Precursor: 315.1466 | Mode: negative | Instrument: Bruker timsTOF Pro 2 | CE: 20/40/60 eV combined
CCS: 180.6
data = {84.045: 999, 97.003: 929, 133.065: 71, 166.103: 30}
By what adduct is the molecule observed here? [M-H]-
Give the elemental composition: C16H20N4O3
Q: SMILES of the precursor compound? Cc1noc(CNC(=O)N2CCOC(Cc3ccccc3)C2)n1
